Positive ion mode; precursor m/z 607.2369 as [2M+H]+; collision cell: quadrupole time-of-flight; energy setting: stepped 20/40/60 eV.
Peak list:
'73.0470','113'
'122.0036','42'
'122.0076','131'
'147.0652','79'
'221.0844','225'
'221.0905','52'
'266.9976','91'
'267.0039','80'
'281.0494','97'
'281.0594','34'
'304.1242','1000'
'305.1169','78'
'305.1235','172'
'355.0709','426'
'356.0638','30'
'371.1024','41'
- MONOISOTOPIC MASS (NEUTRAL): 303.1154
- Which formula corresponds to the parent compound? C14H17N5OS
- Assign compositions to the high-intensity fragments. 304.1242 C14H18N5OS+; 221.0844 C10H13N4S+; 147.0652 C7H7N4+
- Tentative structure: CCn1cnnc1C1CN(Cc2cc(C#N)cs2)CCO1
- Common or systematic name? 5-{[2-(4-ethyl-4H-1,2,4-triazol-3-yl)morpholin-4-yl]methyl}thiophene-3-carbonitrile
